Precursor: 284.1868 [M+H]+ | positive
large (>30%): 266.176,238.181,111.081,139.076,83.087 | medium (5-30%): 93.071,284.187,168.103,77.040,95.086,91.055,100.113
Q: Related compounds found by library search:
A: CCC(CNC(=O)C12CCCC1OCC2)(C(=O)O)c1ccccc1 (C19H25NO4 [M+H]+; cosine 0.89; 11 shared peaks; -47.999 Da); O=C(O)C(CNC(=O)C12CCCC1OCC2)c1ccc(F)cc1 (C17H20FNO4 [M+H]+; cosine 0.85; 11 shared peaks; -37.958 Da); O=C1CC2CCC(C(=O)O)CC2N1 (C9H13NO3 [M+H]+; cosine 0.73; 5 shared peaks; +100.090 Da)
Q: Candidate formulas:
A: C12H26FNO5 (+0.1 ppm), C15H25NO4 (+4.1 ppm), C9H26N5O3P (+7.8 ppm), C16H26FNS (+8.9 ppm), C8H22FN7O3 (+9.6 ppm); 12 CHNOPSFCl formulas within 10 ppm
Q: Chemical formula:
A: C15H25NO4
Q: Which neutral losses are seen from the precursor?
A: H2O (water) to 266.176, CH2O2 (formic acid (or H2O + CO)) to 238.181
Q: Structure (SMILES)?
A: N(CC(CC)(CC)C(=O)O)C(=O)C12CCCC1OCC2
Q: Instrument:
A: Bruker timsTOF Pro 2
Q: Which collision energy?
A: stepped 20/40/60 eV
Q: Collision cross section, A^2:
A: 164.8
